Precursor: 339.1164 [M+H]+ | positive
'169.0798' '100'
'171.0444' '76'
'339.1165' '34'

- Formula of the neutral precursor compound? C19H18N2O2S
- Determine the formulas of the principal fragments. 171.0444 C11H7O2+; 169.0798 C8H13N2S+
- Proposed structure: c1cnc(C2CCN(C(=O)c3cc4ccccc4cc3O)CC2)s1
- Instrument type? Bruker timsTOF Pro 2
- Energy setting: 20 eV
- Collision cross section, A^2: 180.8
